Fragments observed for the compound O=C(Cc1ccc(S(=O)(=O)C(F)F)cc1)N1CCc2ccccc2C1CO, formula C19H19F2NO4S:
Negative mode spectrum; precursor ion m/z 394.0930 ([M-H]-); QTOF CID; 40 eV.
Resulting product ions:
{"m_z": [90.047, 106.043, 132.022, 154.009, 158.061, 180.996, 190.078, 205.014, 206.097, 222.093, 230.993, 248.109, 249.117, 265.112, 270.060, 312.070, 313.079, 325.077, 364.083], "rel_int": [6, 3, 3, 100, 2, 5, 3, 17, 7, 27, 13, 2, 63, 38, 83, 8, 38, 3, 24]}
